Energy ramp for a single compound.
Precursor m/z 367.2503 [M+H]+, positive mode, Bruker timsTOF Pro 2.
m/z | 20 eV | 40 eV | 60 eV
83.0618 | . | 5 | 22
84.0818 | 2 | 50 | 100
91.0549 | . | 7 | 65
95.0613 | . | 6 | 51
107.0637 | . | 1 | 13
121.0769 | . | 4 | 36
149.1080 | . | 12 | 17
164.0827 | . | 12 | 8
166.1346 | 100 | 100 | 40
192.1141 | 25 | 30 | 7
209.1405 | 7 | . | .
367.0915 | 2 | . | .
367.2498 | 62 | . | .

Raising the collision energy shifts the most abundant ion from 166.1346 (C9H16N3+) to 84.0818 (C5H10N+).
Annotate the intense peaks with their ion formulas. 192.1141 C10H14N3O+; 166.1346 C9H16N3+; 164.0827 C8H10N3O+; 149.1080 C9H13N2+; 121.0769 C7H9N2+; 95.0613 C5H7N2+; 91.0549 C7H7+; 84.0818 C5H10N+
MolecularFormula: C22H30N4O
Proposed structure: C(=O)(NC1CCC(Cc2ccccc2)C1)N1CCC(c2ccnn2C)CC1
